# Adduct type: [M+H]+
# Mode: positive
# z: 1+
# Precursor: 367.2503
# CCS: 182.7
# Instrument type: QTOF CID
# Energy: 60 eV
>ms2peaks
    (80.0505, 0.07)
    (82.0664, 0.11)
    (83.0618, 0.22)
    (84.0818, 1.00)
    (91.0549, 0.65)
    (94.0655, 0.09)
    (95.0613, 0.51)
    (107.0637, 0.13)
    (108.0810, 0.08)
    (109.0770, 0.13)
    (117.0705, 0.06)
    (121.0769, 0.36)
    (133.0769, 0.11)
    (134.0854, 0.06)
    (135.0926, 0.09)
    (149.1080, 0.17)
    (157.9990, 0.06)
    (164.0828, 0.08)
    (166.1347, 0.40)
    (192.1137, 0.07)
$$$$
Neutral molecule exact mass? 366.2420. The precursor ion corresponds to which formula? C22H31N4O+. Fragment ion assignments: 95.0613 C5H7N2+; 91.0549 C7H7+; 84.0818 C5H10N+. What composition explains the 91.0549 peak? C7H7+. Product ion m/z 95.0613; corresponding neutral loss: C17H24N2O. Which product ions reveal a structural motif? 91.0549 = benzyl/tropylium; 84.0818 = tetrahydropyridinium (piperidine type). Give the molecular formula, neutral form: C22H30N4O. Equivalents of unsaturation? 10. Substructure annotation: urea; benzene ring; piperidine; pyrazole. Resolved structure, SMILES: c1cccc(CC2CCC(NC(=O)N3CCC(c4ccnn4C)CC3)C2)c1.
